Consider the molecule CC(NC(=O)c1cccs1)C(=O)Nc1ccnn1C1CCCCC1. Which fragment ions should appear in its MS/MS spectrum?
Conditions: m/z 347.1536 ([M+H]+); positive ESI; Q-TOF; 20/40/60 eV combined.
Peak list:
| m/z | rel. int. |
|---|---|
| 84.0559 | 59 |
| 110.9903 | 100 |
| 154.0325 | 21 |
| 166.1347 | 7 |
| 182.0276 | 20 |
| 265.0755 | 4 |
| 347.1547 | 22 |
